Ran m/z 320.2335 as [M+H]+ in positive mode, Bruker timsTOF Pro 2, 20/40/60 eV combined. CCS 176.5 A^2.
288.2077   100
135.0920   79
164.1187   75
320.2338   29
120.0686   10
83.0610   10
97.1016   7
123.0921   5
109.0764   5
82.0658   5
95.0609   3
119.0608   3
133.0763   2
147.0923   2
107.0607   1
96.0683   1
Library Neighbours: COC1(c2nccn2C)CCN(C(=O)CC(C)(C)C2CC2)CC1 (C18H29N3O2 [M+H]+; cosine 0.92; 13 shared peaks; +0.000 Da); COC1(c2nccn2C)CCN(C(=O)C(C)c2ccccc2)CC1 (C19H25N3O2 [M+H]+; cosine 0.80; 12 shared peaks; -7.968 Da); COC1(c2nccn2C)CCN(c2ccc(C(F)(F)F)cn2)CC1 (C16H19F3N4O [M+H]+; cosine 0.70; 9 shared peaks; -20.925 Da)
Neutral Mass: 319.2260
Candidate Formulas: C18H29N3O2 (+0.8 ppm), C13H30ClN7 (+3.5 ppm), C11H26FN9O (+5.6 ppm), C15H33N3O2S (-9.8 ppm); 10 CHNOPSFCl formulas within 10 ppm
Formula: C18H29N3O2
Fragments: 288.2077 C17H26N3O+, 164.1187 C9H14N3+, 135.0920 C8H11N2+
Name: 2-cyclohexyl-1-[4-methoxy-4-(1-methyl-1H-imidazol-2-yl)piperidin-1-yl]ethan-1-one
Smiles: COC1(c2nccn2C)CCN(C(=O)CC2CCCCC2)CC1
